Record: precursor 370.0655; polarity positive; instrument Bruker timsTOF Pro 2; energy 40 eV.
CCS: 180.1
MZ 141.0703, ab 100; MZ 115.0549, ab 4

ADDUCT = [M+Na]+
CANDIDATE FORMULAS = C16H17N3O2S2 (+0.2 ppm), C15H13F4NO4 (-5.2 ppm), C13H19Cl2N5S (+7.1 ppm); 97 CHNOPSFCl formulas within 10 ppm
FORMULA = C16H17N3O2S2
FRAGMENTS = 141.0703 C11H9+
GROUPS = sulfone; benzene ring
SMILES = c1cccc2c(CS(=O)(=O)c3nnc(NCCC)s3)cccc12
